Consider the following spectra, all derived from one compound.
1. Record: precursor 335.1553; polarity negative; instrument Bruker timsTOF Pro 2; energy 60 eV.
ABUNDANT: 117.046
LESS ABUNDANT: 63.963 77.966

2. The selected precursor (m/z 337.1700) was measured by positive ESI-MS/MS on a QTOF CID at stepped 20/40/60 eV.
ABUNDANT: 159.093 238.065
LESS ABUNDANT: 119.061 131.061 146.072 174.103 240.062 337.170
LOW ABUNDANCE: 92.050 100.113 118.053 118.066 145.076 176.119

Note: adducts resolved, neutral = 336.1626 from 335.1553 as [M-H]-, 336.1627 from 337.1700 as [M+H]+.
1. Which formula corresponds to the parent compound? C16H24N4O2S
2. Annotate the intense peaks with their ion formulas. from the [M-H]- precursor, 117.046 C7H5N2-, 77.966 NO2S-, 63.963 O2S-
3. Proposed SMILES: CCn1c(CNS(=O)(=O)N(C)C(C)C2CC2)nc2ccccc21
